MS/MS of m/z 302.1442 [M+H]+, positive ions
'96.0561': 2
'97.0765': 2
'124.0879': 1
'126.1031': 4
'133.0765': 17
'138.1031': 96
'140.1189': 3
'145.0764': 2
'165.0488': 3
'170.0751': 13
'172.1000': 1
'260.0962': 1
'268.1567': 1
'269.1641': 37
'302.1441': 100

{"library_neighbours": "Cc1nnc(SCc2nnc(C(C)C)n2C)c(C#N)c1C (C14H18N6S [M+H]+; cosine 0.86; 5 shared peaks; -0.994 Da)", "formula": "C15H19N5S", "smiles": "CCCn1c(C)nnc1CSc1nc2cc(C)ccc2[nH]1", "instrument": "Bruker timsTOF Pro 2", "collision_energy": "20 eV", "ccs": "174.3"}
